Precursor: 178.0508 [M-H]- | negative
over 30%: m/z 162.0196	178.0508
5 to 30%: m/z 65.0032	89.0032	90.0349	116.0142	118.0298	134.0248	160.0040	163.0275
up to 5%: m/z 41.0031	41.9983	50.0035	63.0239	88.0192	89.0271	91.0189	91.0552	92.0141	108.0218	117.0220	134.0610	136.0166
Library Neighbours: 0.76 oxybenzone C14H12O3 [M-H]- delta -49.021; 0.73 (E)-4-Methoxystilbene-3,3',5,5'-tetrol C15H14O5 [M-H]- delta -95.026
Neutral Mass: 179.0582
Formula: C9H9NO3
Fragments: 163.0275 C8H5NO3-; 162.0196 C8H4NO3-; 118.0298 C7H4NO-; 116.0142 C7H2NO-; 90.0349 C6H4N-
Name: 4,6-Dihydroxy-3-methyl-2,3-dihydroisoindol-1-one
Smiles: CC1NC(=O)c2cc(O)cc(O)c21
Instrument: Orbitrap ID-X, MSn scans merged into one pseudo-MS2
Collision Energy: merged NCE 20/40/45/60
